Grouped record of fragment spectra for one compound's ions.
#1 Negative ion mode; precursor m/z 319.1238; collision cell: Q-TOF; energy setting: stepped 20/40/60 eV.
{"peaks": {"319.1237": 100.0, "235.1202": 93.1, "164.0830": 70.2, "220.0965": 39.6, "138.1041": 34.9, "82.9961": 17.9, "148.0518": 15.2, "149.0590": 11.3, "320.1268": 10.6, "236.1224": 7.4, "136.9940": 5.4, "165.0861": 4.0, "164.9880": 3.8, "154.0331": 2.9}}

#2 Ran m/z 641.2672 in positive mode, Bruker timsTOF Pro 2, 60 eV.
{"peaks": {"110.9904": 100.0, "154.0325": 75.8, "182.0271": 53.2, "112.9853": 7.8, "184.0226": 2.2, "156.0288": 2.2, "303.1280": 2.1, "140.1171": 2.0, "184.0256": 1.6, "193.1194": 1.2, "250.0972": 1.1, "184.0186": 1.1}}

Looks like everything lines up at 320.1311 from 319.1238 as [M-H]-, 320.1300 from 641.2672 as [2M+H]+ neutral.
From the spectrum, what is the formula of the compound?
C15H20N4O2S
Formula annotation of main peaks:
from the [M-H]- precursor, 235.1202 C11H15N4O2-; 220.0965 C10H12N4O2-; 164.0830 C8H10N3O-; 138.1041 C7H12N3-; 82.9961 C4H3S-
Structure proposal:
CN(CC(=O)Nc1cc(C(C)(C)C)n[nH]1)C(=O)c1cccs1
